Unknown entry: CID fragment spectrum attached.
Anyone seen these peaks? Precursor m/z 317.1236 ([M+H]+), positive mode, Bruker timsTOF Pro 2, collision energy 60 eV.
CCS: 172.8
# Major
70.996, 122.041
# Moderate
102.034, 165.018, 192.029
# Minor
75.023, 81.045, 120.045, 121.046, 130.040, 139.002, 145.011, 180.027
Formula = C16H17FN4S
Smiles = CC(Cn1cccn1)NCc1csc(-c2ccccc2F)n1
